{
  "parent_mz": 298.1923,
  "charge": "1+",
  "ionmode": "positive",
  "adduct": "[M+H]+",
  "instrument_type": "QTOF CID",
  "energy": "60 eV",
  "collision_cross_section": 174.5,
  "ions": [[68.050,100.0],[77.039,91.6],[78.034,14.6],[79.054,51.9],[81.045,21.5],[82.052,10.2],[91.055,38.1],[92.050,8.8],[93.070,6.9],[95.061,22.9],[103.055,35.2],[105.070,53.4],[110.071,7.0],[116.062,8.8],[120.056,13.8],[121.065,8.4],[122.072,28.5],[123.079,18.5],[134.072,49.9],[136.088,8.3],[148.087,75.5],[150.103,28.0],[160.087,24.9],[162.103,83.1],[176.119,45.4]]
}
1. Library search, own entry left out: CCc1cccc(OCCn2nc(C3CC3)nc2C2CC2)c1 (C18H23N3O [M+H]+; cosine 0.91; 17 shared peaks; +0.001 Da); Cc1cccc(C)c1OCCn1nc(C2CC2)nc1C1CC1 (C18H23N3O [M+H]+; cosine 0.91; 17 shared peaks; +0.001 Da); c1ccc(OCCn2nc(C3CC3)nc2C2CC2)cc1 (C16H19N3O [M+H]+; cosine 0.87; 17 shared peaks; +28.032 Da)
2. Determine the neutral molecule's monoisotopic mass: 297.1841
3. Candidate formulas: C15H24FN3O2 (-0.8 ppm), C18H23N3O (+3.1 ppm), C10H27N5O3S (+5.3 ppm), C13H23F4N3 (+7.4 ppm); 14 CHNOPSFCl formulas within 10 ppm
4. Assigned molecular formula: C18H23N3O
5. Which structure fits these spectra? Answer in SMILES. Cc1ccc(C)c(OCCn2nc(C3CC3)nc2C2CC2)c1
